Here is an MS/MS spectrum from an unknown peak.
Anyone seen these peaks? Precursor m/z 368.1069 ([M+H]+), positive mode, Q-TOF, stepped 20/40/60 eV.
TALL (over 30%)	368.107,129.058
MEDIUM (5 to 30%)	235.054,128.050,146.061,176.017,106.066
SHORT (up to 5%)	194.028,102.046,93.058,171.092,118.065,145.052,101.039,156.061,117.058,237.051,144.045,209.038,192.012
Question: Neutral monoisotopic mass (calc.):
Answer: 367.0991
Question: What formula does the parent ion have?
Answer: C19H18N3O3S+
Question: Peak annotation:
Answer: 176.017 C9H6NOS+, 146.061 C9H8NO+, 129.058 C9H7N+, 128.050 C9H6N+, 106.066 C7H8N+
Question: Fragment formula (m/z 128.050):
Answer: C9H6N+
Question: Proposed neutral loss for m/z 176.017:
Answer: C10H12N2O2
Question: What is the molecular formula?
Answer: C19H17N3O3S
Question: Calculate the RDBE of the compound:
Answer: 13
Question: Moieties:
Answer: lactam; sulfonamide; benzene ring; pyridine
Question: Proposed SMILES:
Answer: c1cc2c(S(=O)(=O)NC3CCN(c4ccccc4)C3=O)cccc2cn1
